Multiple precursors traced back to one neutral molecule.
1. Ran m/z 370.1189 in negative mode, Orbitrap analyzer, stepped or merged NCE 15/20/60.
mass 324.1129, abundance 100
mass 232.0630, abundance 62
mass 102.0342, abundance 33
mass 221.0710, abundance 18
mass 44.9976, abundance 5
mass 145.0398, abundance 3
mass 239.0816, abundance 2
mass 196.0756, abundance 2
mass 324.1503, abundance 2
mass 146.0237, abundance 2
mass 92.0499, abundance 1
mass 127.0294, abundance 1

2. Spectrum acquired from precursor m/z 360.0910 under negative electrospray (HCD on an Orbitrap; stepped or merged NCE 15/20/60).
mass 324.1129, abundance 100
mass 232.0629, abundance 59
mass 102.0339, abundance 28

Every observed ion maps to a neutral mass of 325.1207 from 370.1189 as [M+HCOO]-, 325.1216 from 360.0910 as [M+Cl]-.
Anyone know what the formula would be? C21H15N3O. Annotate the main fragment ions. from the [M+Cl]- precursor, 324.1129 C21H14N3O-. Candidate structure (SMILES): c1(N=Cc2ccc(C#N)cc2)ccccc1C(=O)Nc1ccccc1.
